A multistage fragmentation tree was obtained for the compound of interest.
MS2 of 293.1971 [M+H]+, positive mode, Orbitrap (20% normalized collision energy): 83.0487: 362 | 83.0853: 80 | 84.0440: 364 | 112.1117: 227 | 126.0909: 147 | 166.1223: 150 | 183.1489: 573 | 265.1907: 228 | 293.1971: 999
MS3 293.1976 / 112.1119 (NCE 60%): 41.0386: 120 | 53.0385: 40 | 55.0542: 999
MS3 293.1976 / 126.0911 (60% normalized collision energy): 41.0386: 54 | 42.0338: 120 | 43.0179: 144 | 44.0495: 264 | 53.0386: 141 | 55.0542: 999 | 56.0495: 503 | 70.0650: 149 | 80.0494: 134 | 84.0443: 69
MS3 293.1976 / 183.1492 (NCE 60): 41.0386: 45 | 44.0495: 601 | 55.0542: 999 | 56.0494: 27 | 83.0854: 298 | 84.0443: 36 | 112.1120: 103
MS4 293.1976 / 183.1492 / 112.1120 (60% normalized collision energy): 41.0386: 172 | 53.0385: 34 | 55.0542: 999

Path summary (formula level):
C15H25N4O2+, minus C8H11N3O2 gives C7H14N+
C15H25N4O2+, minus C8H13N3O gives C7H12NO+
Question: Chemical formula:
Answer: C15H24N4O2
Question: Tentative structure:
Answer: O=C1C(n2cc(CCCO)nn2)CCN1C1CCCCC1
